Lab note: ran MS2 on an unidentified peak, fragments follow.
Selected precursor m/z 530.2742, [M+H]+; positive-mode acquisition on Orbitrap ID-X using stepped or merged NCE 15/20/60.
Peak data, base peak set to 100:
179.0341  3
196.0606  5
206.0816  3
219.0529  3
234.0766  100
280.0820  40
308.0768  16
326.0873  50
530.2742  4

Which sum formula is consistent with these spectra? C29H39NO8
Structure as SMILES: COc1cc2c(c(O)c1OCC=C(C)CCC=C(C)CCC=C(C)C)CN(C(CCC(=O)O)C(=O)O)C2=O
